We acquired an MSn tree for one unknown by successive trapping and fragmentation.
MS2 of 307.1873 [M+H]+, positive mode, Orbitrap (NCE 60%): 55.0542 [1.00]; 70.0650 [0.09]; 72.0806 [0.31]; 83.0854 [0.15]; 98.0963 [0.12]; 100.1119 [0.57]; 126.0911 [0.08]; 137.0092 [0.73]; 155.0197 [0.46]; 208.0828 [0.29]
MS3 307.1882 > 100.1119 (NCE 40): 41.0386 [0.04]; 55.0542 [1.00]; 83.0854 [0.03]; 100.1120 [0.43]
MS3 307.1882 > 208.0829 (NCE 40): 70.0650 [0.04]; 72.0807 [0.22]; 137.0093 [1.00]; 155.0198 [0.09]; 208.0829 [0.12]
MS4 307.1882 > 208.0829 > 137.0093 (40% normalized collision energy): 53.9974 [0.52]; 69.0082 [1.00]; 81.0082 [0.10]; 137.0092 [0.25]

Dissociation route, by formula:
C14H23N6O2+ -(C8H9N5O2)-> C6H14N+
C14H23N6O2+ -(C6H13N)-> C8H10N5O2+ -(C4H9N)-> C4HN4O2+
Which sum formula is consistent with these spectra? C14H22N6O2
Please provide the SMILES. O=C(Nc1n[nH]nc1C(=O)N1CCCC1)N1CCCCCC1
